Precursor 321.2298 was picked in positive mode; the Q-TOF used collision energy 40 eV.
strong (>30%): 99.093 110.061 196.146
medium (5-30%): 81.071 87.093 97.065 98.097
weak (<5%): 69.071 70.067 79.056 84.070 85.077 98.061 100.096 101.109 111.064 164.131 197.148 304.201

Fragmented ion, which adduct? [M+H]+. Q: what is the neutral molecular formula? C17H28N4O2. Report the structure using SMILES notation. Cc1nc(CN2CCN(C(=O)C3(CN)CCCC3)CC2)oc1C. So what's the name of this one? 1-(1-{4-[(4,5-dimethyl-1,3-oxazol-2-yl)methyl]piperazine-1-carbonyl}cyclopentyl)methanamine.
